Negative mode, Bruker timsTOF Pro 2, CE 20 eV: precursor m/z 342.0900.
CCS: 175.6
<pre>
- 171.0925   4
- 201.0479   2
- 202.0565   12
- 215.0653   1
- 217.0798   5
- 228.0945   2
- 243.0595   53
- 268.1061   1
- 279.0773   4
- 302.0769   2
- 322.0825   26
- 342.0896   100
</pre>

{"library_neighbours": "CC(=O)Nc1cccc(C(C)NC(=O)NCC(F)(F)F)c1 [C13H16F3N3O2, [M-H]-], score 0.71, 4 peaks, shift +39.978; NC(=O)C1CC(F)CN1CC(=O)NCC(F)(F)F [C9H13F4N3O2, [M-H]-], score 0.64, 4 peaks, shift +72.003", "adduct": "[M-H]-", "formula": "C15H16F3N3OS", "fragments": "322.0825 C15H14F2N3OS-, 243.0595 C13H11N2OS-, 202.0565 C11H10N2S-", "smiles": "S(CC(=O)NCC(F)(F)F)c1nc(Cc2ccccc2)c(C)[nH]1", "name": "2-[(4-benzyl-5-methyl-1H-imidazol-2-yl)sulfanyl]-N-(2,2,2-trifluoroethyl)acetamide"}
